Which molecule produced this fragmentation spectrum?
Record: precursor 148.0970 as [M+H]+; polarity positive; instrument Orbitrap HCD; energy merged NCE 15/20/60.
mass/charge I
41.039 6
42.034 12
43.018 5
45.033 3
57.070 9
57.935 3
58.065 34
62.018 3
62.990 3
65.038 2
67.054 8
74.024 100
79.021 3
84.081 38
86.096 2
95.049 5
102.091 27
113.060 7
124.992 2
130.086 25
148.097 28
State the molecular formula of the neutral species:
C6H13NO3
Which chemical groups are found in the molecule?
carboxylic acid; alcohol; primary amine
What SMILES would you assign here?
CC(O)C(C)C(N)C(=O)O
Identify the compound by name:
Hydroxyisoleucine
